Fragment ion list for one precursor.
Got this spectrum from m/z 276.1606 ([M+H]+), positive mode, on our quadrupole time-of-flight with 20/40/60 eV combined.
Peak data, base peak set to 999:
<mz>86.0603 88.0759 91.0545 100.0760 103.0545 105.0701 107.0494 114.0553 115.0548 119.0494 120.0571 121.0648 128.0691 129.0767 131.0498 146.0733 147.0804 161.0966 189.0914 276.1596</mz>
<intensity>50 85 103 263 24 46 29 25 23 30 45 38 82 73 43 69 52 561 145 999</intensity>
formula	C16H21NO3
smiles	O=C(COc1cccc2c1CCCC2)N1CCOCC1
